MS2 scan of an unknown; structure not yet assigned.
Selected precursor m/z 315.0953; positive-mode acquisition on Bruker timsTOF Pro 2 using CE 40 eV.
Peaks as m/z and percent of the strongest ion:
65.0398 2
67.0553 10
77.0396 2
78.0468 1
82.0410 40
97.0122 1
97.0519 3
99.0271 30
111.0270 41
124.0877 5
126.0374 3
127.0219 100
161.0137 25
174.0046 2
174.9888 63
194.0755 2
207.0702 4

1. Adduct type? [M+H]+
2. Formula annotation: C12H18N4O2S2
3. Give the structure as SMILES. Cc1cc(S(=O)(=O)NCc2ncnn2C(C)C)sc1C
